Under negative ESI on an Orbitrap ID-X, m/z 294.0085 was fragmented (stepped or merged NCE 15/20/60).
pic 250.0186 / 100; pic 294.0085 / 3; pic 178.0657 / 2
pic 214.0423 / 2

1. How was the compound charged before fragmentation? [M-H]-
2. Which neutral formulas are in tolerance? C7H12F3NO4S2 (-0.7 ppm), C14H11Cl2NO2 (-3.1 ppm), C14H6N3O3P (+3.7 ppm), C9H8ClF2N3O4 (-4.6 ppm), C7H16Cl2NO5P (+5.0 ppm); 28 CHNOPSFCl formulas within 5 ppm
3. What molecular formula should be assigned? C14H11Cl2NO2
4. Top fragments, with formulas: 250.0186 C13H10Cl2N-
5. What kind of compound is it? Benzenoids > Benzene and substituted derivatives > Halobenzenes
6. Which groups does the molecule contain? carboxylic acid, aniline nitrogen, benzene ring, aryl chloride
7. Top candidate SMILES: O=C(O)Cc1ccccc1Nc1c(Cl)cccc1Cl
8. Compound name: diclofenac
